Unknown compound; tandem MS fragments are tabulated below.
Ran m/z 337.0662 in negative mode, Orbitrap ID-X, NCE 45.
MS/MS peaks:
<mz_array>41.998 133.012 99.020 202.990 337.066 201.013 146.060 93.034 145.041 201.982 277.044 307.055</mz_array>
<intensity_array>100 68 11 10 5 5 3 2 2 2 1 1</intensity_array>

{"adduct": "[M-H]-", "formula": "C18H14N2O3S", "groups": "ketone, methoxy, carbamate, benzene ring, thiazole", "smiles": "COC(=O)Nc1nc(-c2ccccc2)c(C(=O)c2ccccc2)s1"}
